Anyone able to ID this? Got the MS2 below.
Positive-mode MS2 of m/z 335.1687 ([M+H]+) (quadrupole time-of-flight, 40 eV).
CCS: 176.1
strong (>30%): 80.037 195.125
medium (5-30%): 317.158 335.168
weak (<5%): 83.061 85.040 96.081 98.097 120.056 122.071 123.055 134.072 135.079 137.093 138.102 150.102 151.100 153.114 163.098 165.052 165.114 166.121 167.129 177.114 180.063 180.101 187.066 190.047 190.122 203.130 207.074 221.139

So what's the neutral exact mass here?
334.1605
Best-matching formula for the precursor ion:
C17H21F2N4O+
Determine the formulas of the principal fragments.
317.158 C17H19F2N4+, 195.125 C9H15N4O+, 167.129 C8H15N4+, 165.114 C8H13N4+, 153.114 C7H13N4+
Formula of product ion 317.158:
C17H19F2N4+
Observed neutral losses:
H2O (water) to 317.158
Give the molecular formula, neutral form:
C17H20F2N4O
Note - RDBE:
9
Q: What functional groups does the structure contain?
alcohol; benzene ring; pyrrolidine; aryl fluoride
What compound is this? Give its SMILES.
CCc1nnc(N2CC(O)CC2c2cc(F)ccc2F)nc1CC
Molecule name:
1-(5,6-diethyl-1,2,4-triazin-3-yl)-5-(2,5-difluorophenyl)pyrrolidin-3-ol
